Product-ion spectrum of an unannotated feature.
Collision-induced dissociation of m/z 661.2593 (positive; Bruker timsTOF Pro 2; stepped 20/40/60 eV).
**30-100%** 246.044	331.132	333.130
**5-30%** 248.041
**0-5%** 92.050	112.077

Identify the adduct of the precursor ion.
[2M+H]+
MolecularFormula:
C17H19ClN4O
Detected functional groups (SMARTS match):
amide; pyridine; piperidine; aryl chloride
Elucidated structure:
O=C(c1cnc(NCc2cccnc2)c(Cl)c1)N1CCCCC1
